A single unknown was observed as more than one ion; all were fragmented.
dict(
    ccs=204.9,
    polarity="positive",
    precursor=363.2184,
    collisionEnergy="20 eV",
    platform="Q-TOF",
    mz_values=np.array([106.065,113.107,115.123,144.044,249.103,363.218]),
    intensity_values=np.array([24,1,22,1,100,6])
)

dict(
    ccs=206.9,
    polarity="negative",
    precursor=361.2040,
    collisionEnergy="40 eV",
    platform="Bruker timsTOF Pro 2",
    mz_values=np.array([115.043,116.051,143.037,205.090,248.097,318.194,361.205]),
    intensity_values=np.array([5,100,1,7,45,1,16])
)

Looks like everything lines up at 362.2111 from 363.2184 as [M+H]+, 362.2113 from 361.2040 as [M-H]- neutral.
1. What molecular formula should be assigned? C22H26N4O
2. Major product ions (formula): from the [M-H]- precursor, 248.097 C16H12N2O-, 116.051 C8H6N-, 115.043 C8H5N-
3. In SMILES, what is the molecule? CCN1CCN(Cc2ccc(NC(=O)c3cc4ccccc4[nH]3)cc2)CC1
